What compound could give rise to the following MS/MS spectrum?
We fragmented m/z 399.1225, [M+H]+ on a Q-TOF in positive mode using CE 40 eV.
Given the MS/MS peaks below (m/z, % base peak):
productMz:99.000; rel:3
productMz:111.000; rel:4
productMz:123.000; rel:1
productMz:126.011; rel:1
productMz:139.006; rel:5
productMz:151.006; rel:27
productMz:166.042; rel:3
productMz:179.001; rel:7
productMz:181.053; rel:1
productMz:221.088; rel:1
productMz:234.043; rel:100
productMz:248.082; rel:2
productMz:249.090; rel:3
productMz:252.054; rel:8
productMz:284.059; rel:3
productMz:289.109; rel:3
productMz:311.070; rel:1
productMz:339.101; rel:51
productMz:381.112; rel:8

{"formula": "C20H19ClN4O3", "groups": "ester, amide, methoxy, benzene ring, aryl chloride", "smiles": "CCc1nc(C(=O)Nc2cccc(CC(=O)OC)c2)nn1-c1ccccc1Cl"}
